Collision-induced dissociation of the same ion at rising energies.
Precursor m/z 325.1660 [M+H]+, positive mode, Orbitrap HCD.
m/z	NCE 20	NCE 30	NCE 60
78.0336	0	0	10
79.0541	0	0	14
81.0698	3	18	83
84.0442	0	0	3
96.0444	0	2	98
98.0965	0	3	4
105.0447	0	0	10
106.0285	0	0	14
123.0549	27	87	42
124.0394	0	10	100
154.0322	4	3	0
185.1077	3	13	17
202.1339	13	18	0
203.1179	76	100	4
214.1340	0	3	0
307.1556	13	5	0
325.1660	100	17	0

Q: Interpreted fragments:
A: 307.1556 C18H19N4O+, 203.1179 C12H15N2O+, 202.1339 C12H16N3+, 185.1077 C12H13N2+, 123.0549 C6H7N2O+, 106.0285 C6H4NO+, 96.0444 C5H6NO+, 81.0698 C6H9+
Q: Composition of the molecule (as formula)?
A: C18H20N4O2
Q: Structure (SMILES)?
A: O=C(NC1CCCCC1NC(=O)c1ccccn1)c1ccccn1
